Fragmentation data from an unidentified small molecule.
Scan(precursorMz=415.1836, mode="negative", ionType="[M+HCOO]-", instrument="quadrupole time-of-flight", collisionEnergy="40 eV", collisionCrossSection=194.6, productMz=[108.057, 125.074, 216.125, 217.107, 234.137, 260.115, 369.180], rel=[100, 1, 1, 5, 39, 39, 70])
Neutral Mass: 370.1866
Precursor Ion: C18H23N8O4-
Fragments: 369.180 C17H21N8O2-, 260.115 C12H14N5O2-, 234.137 C11H16N5O-, 108.057 C5H6N3-
Formula: C17H22N8O2
Rdbe: 11
Groups: amide; aniline nitrogen
Smiles: C(=O)(NC1CCCC1NC(=O)c1cnc(NC)cn1)c1cnc(NC)cn1
